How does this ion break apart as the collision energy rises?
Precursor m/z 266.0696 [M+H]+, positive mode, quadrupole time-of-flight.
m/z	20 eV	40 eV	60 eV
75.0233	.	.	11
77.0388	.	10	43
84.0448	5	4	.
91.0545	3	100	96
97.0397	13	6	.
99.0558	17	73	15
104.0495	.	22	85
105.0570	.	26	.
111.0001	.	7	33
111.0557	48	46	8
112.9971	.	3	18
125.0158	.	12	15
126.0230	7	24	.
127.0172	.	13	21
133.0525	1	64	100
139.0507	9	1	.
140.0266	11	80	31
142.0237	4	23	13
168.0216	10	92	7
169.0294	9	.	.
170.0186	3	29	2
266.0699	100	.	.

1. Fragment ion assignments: 168.0216 C8H7ClNO+; 140.0266 C7H7ClN+; 125.0158 C7H6Cl+; 111.0557 C5H7N2O+; 111.0001 C6H4Cl+; 105.0570 C7H7N+; 104.0495 C7H6N+; 99.0558 C4H7N2O+
2. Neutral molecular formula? C12H12ClN3O2
3. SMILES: Cn1cc(OCC(=O)Nc2cccc(Cl)c2)cn1
4. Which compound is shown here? N-(3-chlorophenyl)-2-[(1-methyl-1H-pyrazol-4-yl)oxy]acetamide
